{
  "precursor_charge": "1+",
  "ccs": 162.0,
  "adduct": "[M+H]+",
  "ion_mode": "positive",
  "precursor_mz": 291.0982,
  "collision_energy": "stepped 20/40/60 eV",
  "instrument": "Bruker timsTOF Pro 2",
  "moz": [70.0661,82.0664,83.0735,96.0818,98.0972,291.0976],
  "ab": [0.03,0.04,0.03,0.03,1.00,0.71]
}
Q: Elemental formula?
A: C12H16F2N2O2S
Q: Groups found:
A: secondary amine; sulfonamide; benzene ring; piperidine; aryl fluoride
Q: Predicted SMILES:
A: CC1NCCCC1NS(=O)(=O)c1ccc(F)c(F)c1
Q: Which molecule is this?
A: 3,4-difluoro-N-(2-methylpiperidin-3-yl)benzene-1-sulfonamide
